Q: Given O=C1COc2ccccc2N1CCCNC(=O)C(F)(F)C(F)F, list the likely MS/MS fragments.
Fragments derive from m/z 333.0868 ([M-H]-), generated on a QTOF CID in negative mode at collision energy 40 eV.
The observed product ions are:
strong (>30%): 80.996 [C2F3-] 120.046 [C7H6NO-] 128.051 [C9H6N-] 146.062 148.041 [C8H6NO2-]
medium (5-30%): 118.029 [C7H4NO-] 118.067 [C8H8N-] 144.046 [C9H6NO-] 203.083 [C11H11N2O2-]
weak (<5%): 93.035 101.002 [C2HF4-] 116.051 [C8H6N-] 131.036 [C3H5F4N-] 175.089 185.073
